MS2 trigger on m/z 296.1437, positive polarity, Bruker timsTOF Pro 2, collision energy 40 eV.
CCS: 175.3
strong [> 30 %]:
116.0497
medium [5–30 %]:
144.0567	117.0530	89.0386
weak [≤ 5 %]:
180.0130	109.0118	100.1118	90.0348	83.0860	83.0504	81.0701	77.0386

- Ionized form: [M+H]+
- what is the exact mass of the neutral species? 295.1354
- Formula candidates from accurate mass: C11H19F6NO (-2.2 ppm), C14H21N3O2S (+3.3 ppm), C9H22ClN7S (+6.2 ppm); 23 CHNOPSFCl formulas within 10 ppm
- Formula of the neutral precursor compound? C14H21N3O2S
- What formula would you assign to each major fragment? 180.0130 C8H6NO2S+; 116.0497 C8H6N+; 100.1118 C6H14N+; 89.0386 C7H5+; 83.0860 C6H11+
- Best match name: N-(1-aminohexan-2-yl)-4-cyano-2-methylbenzene-1-sulfonamide
- Elucidated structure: CCCCC(CN)NS(=O)(=O)c1ccc(C#N)cc1C
